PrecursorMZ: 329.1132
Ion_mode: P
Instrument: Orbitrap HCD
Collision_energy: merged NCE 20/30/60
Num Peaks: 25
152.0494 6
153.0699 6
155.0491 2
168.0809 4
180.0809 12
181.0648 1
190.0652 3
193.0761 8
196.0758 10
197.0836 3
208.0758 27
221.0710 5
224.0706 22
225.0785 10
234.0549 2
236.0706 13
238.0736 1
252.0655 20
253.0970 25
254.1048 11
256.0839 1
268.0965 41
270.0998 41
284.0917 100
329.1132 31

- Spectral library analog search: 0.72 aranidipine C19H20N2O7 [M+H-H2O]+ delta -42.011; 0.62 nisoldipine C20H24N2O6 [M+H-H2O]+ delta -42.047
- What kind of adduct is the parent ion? [M+H-H2O]+
- Which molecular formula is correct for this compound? C17H18N2O6
- Can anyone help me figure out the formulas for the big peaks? 284.0917 C16H14NO4+; 270.0998 C15H14N2O3+; 268.0965 C16H14NO3+; 254.1048 C15H14N2O2+; 253.0970 C15H13N2O2+; 252.0655 C15H10NO3+; 236.0706 C15H10NO2+; 224.0706 C14H10NO2+
- Proper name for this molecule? nifedipine
- Output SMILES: COC(=O)C1=C(C)NC(C)=C(C(=O)OC)C1c1ccccc1[N+](=O)[O-]
